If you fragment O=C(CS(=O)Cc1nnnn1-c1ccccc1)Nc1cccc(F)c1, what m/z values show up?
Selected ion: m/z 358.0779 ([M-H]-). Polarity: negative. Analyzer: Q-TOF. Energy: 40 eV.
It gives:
Product m/z,Rel. Int. %,assignment
73.971,3,CNOS-
110.042,100,C6H5FN-
116.051,18,C8H6N-
117.046,37,
124.023,12,
129.044,2,
134.041,19,C8H5FN-
152.052,4,C8H7FNO-
225.083,28,
267.093,2,
Ion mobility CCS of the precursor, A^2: 174.4
